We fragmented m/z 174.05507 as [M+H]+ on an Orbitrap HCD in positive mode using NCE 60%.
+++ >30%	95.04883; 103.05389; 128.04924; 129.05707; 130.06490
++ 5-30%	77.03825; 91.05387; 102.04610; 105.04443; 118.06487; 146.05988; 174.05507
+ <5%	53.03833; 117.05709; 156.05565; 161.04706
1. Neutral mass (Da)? 173.0477
2. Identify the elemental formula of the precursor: C10H8NO2+
3. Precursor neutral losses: CO (carbon monoxide) to 146.05988, CO2 (carbon dioxide) to 130.06490, CH2O2 (formic acid (or H2O + CO)) to 128.04924
4. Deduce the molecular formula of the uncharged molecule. C10H7NO2
5. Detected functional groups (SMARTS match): carboxylic acid, benzene ring, pyridine
6. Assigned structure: c1cc(C(=O)O)cc2ccncc12
7. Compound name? Isoquinoline-6-carboxylic acid
